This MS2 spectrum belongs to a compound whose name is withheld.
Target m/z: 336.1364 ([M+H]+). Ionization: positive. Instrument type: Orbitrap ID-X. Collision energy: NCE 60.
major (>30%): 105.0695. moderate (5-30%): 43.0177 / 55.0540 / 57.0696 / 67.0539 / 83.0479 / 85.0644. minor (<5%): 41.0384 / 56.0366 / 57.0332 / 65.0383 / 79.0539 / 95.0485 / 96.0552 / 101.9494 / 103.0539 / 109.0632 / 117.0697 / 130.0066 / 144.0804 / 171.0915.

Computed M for [M+H]+: 336.1364 - 1.0073 = 335.1291
Tolerance 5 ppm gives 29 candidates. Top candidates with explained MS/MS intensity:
C10H22N7O2PS -0.6 ppm, 99%
C9H18FN9O2S +0.9 ppm, 99%
C16H21N3O3S -3.7 ppm, 99%
C12H17N9OS +4.3 ppm, 99%
Although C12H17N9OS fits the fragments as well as C16H21N3O3S does, the formula is C16H21N3O3S (-3.7 ppm, RDBE 8).
Subformula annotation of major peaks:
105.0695 C8H9+, loss of C8H13N3O3S
67.0539 C5H7+, loss of C11H15N3O3S
57.0696 C4H9+, loss of C12H13N3O3S; butyl cation
55.0540 C4H7+, loss of C12H15N3O3S
43.0177 C2H3O+, loss of C14H19N3O2S
Fragments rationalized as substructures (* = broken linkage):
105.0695 *Cc1cccc(C)c1
Note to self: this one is O1CCC(n2cc(NS(=O)(=O)Cc3cccc(C)c3)cn2)CC1, C16H21N3O3S.
